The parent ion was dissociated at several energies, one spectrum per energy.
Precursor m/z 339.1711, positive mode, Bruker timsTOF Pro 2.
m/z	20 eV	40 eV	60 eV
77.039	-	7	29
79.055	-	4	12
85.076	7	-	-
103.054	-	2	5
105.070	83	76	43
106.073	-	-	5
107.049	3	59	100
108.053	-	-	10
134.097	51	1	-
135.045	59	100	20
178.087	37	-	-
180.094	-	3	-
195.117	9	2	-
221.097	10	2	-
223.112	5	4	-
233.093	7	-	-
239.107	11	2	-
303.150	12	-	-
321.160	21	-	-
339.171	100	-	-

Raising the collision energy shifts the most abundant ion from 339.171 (C20H23N2O3+) to 107.049 (C7H7O+).
- What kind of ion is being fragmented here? [M+H]+
- Formula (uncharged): C20H22N2O3
- SMILES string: Cc1ccc(CN2CCC(NCc3ccc(C(=O)O)cc3)C2=O)cc1
- Name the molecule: 4-[({1-[(4-methylphenyl)methyl]-2-oxopyrrolidin-3-yl}amino)methyl]benzoic acid
